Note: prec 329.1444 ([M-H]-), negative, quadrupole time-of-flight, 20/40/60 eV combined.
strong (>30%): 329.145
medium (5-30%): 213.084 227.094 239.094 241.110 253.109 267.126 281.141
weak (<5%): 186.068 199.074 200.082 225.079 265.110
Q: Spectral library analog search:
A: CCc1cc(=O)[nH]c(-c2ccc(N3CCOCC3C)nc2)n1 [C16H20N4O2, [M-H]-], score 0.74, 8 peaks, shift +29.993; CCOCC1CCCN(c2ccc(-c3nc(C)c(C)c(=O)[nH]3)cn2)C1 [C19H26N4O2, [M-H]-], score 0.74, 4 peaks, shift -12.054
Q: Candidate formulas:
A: C17H22N4OS (+0.7 ppm), C15H24FN2O3P (+2.5 ppm), C14H23FN4O2S (-2.7 ppm), C14H23ClF4N2 (+9.4 ppm); 45 CHNOPSFCl formulas within 10 ppm
Q: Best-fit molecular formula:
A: C17H22N4OS
Q: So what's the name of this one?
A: 5,6-dimethyl-2-(6-{3-[(methylsulfanyl)methyl]pyrrolidin-1-yl}pyridin-3-yl)-3,4-dihydropyrimidin-4-one
Q: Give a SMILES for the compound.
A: CSCC1CCN(c2ccc(-c3nc(C)c(C)c(=O)[nH]3)cn2)C1
